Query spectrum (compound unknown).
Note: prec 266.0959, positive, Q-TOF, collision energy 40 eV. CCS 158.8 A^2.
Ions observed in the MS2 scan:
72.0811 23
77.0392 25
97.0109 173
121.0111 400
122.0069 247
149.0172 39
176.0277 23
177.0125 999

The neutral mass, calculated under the [M+H]+ assumption, is 266.0959 - 1.0073 = 265.0886 Da.
Exam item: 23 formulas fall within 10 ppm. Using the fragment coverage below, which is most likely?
C12H15N3O2S +0.5 ppm, 100%
C7H16ClN7S +3.7 ppm, 63%
C9H13F2N3O4 +4.6 ppm, 57%
We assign C12H15N3O2S, which fits the MS/MS peaks best (+0.5 ppm; RDBE = 7).
Sub-formulas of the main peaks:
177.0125 C8H5N2OS+, loss of C4H11NO
149.0172 C7H5N2S+, loss of C5H11NO2
Identified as CCN(CCO)C(=O)c1cc(-c2cccs2)n[nH]1 (molecular formula C12H15N3O2S).
